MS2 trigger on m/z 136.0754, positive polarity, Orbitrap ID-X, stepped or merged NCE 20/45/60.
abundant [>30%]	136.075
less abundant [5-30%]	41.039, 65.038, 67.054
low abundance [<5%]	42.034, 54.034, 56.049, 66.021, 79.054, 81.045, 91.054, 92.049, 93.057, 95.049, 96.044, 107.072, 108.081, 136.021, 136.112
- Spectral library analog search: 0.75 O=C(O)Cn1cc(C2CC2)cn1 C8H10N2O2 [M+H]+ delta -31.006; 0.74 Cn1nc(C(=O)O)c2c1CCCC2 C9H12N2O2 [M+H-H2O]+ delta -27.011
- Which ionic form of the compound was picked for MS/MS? [M+H-H2O]+
- Molecule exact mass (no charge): 153.0790
- What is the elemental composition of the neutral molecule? C8H11NO2
- Identify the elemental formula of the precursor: C8H10NO+
- In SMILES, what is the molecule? c1c(C(=O)O)c(C)n(C)c1C
- Compound: 1,2,5-trimethyl-1H-pyrrole-3-carboxylic acid
